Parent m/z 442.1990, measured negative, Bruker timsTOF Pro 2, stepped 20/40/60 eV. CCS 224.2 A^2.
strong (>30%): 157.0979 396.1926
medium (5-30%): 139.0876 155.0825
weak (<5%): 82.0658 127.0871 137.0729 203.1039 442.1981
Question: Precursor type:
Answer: [M+HCOO]-
Question: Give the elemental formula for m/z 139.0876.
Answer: C7H11N2O-
Question: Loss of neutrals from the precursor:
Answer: CH2O2 (formic acid from the adduct) to 396.1926
Question: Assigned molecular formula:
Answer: C22H27N3O4
Question: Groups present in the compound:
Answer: amide, alcohol, methoxy, urea, benzene ring, pyrrolidine
Question: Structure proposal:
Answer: CNC(=O)CC1CN(C(=O)NCc2ccc(-c3cccc(OC)c3)cc2)CC1O
